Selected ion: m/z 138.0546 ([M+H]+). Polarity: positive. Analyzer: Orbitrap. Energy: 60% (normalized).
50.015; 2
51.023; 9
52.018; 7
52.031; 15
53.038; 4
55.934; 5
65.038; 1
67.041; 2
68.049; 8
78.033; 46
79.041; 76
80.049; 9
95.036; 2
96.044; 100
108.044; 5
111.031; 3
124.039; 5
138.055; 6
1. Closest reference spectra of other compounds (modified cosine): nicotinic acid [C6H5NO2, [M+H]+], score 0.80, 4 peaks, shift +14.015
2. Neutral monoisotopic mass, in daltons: 137.0477
3. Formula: C7H7NO2
4. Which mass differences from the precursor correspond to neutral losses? CH2O (formaldehyde) to 108.044
5. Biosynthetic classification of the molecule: Alkaloids; Nicotinic acid alkaloids; Pyridine alkaloids
6. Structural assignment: COC(=O)c1cccnc1
7. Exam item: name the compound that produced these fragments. Methyl nicotinate
8. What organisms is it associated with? Annona muricata
